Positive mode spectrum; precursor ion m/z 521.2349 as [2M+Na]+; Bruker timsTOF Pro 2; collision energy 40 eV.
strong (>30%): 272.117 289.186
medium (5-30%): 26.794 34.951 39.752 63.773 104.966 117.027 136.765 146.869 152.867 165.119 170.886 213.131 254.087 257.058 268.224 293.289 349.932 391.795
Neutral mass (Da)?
249.1226
Chemical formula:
C11H15N5O2
Name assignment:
4-[2-(cyclohex-2-en-1-yl)acetamido]-1H-1,2,3-triazole-5-carboxamide
Annotation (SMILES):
NC(=O)c1[nH]nnc1NC(=O)CC1C=CCCC1
